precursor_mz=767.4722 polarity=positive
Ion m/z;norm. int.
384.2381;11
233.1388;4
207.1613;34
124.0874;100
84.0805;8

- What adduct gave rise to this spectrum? [2M+H]+
- Exact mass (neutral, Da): 383.2321
- Formula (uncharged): C21H29N5O2
- Which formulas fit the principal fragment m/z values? 384.2381 C21H30N5O2+, 207.1613 C11H19N4+, 124.0874 C6H10N3+
- Resolved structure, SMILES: CCOc1cccc(CNC(=O)N2CCCCC2c2nnc3n2CCCC3)c1
- MS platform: Bruker timsTOF Pro 2
- Energy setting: 60 eV
- CCS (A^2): 269.3
